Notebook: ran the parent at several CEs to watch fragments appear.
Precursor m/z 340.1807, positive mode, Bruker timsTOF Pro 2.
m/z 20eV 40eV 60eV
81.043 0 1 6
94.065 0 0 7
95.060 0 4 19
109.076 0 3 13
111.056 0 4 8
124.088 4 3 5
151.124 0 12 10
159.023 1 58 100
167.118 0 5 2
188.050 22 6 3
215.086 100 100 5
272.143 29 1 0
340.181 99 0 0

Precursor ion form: [M+H]+. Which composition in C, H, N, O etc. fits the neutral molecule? C15H25N5O2S. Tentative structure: Cc1nn(CC(C)C)c(C)c1S(=O)(=O)N(C)CCn1cccn1.
